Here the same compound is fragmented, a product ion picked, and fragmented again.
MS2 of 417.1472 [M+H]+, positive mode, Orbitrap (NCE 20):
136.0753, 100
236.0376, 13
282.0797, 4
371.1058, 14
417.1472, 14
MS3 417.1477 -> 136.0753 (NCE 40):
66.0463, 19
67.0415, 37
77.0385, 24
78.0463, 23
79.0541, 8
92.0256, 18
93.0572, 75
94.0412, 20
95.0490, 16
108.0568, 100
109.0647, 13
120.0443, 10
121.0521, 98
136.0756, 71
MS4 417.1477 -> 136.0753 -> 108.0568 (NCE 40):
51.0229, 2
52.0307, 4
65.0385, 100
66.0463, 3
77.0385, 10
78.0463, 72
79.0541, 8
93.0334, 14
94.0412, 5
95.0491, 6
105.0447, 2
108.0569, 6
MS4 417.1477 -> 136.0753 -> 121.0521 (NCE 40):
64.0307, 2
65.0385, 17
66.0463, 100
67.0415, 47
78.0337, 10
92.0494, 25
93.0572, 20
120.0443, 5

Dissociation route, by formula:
C21H25N2O5S+ -(C13H15NO4S)-> C8H10NO+ -(CH2N)-> C7H8O+
C21H25N2O5S+ -(C13H15NO4S)-> C8H10NO+ -(CH3)-> C7H7NO+
Formula: C21H24N2O5S
Smiles: CCOC(=O)c1cc(CC)sc1NC(=O)C1CC(=O)N(c2ccc(OC)cc2)C1
